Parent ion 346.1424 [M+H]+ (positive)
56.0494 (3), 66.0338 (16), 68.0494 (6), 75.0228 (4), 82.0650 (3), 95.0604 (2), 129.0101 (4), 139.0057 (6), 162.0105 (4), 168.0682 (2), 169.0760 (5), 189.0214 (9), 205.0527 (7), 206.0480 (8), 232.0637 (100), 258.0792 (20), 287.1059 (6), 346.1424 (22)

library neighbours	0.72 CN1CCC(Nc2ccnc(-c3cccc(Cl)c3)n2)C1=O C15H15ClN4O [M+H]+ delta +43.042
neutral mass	345.1356
formula	C17H20ClN5O
rdbe	10
groups	amide; tertiary amine; benzene ring; piperazine; aryl chloride
smiles	CNC(=O)CN1CCN(c2ccc(-c3ccccc3Cl)nn2)CC1
instrument	Orbitrap ID-X, MSn scans merged into one pseudo-MS2
collision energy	merged NCE 20/30/40/45/60
